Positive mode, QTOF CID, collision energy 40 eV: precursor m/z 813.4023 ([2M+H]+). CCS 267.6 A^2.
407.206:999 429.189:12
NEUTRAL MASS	406.1980
FORMULA	C21H25F3N4O
